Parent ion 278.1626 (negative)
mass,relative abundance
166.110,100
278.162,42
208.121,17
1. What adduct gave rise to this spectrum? [M-H]-
2. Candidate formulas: C13H21N5O2 (+1.3 ppm), C13H29NOS2 (+2.9 ppm), C8H22ClN9 (+4.3 ppm); 7 CHNOPSFCl formulas within 10 ppm
3. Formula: C13H21N5O2
4. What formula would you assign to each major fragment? 208.121 C9H14N5O-; 166.110 C7H12N5-
5. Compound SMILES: O=C(CC1(O)CCC1)N1CCCCC1Cc1nn[nH]n1
6. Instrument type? Bruker timsTOF Pro 2
7. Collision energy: stepped 20/40/60 eV
8. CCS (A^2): 168.5
